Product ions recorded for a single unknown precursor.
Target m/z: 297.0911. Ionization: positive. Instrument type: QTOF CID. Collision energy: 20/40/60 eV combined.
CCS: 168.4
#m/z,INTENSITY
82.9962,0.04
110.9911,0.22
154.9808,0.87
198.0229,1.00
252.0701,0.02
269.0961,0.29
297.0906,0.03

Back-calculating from [M+H]+, 297.0911 - 1.0073 yields a neutral mass of 296.0838 Da.
Taking C13H16N2O4S from the 48 candidates at 10 ppm (+2.5 ppm error, RDBE 7).
Diagnostic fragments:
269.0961 C12H17N2O3S+, loss of carbon monoxide (CO)
198.0229 C8H8NO3S+, loss of C5H9NO
154.9808 C6H3O3S+, loss of C7H14N2O
110.9911 C5H3OS+, loss of C8H14N2O3
82.9962 C4H3S+, loss of C9H14N2O4
Substructures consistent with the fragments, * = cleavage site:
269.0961 *NCCN(C(=O)c1ccc(C(=O)O)s1)C(*)C(C)C
198.0229 *CCN(*)C(=O)c1ccc(C(=O)O)s1
154.9808 *C(=O)c1ccc(C(=O)O)s1
82.9962 *c1ccc(*)s1
These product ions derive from CC(C)C1C(=O)NCCN1C(=O)c1ccc(C(=O)O)s1, molecular formula C13H16N2O4S.
